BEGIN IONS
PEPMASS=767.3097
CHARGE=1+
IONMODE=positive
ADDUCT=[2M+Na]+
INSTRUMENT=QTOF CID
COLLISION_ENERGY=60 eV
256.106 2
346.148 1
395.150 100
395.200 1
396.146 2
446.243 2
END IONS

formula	C19H21FN4O3
smiles	O=C(NC1CCN(C(=O)c2cc3n(n2)CCCO3)CC1)c1ccc(F)cc1
name	4-fluoro-N-(1-{5H,6H,7H-pyrazolo[3,2-b][1,3]oxazine-2-carbonyl}piperidin-4-yl)benzamide
